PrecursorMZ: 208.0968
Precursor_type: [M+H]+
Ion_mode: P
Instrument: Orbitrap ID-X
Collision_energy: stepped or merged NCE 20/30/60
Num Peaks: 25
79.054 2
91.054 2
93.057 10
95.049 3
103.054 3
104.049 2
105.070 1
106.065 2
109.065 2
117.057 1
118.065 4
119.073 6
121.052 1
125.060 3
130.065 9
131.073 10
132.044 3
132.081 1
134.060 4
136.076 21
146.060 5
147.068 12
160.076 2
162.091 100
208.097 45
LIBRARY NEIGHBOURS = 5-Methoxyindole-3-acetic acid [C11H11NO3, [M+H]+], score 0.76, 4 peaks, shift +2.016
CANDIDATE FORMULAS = C11H13NO3 (-0.1 ppm), C9H15F2NS (+0.9 ppm), C6H14ClN5O (+4.0 ppm), C5H14N5O2P (+4.9 ppm)
FORMULA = C11H13NO3
FRAGMENTS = 162.091 C10H12NO+; 147.068 C9H9NO+; 136.076 C8H10NO+; 131.073 C9H9N+; 93.057 C6H7N+
GROUPS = carboxylic acid, methoxy, aniline nitrogen, benzene ring
SMILES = COc1ccc2c(c1)NC(C(=O)O)CC2
